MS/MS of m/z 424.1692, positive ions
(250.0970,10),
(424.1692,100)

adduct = [M+H]+
candidate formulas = C21H19F2N7O (0.0 ppm), C14H29Cl2F2N5O3 (+0.9 ppm), C16H31ClN5O2PS (-1.3 ppm), C24H26NO4P (+4.7 ppm); 82 CHNOPSFCl formulas within 5 ppm
formula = C21H19F2N7O
fragments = 250.0970 C15H12N3O+
smiles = Cc1nn(C)c2nc(-c3ccccc3)cc(C(=O)N3CCn4c(nnc4C(F)F)C3)c12
instrument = Orbitrap ID-X
collision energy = 20% (normalized)
